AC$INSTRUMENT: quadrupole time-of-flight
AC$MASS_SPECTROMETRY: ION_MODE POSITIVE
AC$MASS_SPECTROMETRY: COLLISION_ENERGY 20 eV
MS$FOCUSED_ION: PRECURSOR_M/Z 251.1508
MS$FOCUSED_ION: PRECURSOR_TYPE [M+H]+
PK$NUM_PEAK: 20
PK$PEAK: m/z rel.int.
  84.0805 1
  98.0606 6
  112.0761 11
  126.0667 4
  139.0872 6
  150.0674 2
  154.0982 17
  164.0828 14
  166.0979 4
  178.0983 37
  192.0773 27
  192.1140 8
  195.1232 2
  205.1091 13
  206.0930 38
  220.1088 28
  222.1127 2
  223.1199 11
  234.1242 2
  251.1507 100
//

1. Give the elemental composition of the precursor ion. C12H19N4O2+
2. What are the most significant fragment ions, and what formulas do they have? 220.1088 C11H14N3O2+; 206.0930 C10H12N3O2+; 178.0983 C9H12N3O+
3. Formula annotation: C12H18N4O2
4. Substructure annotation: lactam
5. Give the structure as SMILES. CCOc1cncc(NC2CCC(=O)N(C)C2)n1
